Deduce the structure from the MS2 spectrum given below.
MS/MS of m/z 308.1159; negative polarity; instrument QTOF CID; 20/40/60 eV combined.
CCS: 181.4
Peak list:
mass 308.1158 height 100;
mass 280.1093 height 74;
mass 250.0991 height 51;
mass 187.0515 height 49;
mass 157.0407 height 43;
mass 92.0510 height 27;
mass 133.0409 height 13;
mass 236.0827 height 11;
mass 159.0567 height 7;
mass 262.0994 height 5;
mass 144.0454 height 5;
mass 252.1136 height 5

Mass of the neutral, [M-H]- basis: 308.1159 + 1.0073 = 309.1232 Da
Exam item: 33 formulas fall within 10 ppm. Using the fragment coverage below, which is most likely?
C8H17ClFN9O +1.0 ppm, 90%
C13H16FN5O3 -1.8 ppm, 95%
C16H15N5O2 +1.9 ppm, 100%
C11H16ClN9 +4.7 ppm, 79%
The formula C16H15N5O2 best accounts for the observed fragments, at +1.9 ppm and RDBE 12.
Interpretation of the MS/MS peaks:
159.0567 C9H7N2O-, loss of C7H7N3O
157.0407 C9H5N2O-, loss of C7H9N3O
133.0409 C7H5N2O-, loss of C9H9N3O
92.0510 C6H6N-, loss of C10H8N4O2
Which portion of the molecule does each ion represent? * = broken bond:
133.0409 *NC(=O)c1cncc(C)c1
92.0510 *c1cncc(C)c1
We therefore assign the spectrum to Cc1cncc(C(=O)Nc2ccc(-n3cc(CO)nn3)cc2)c1, a compound of formula C16H15N5O2.
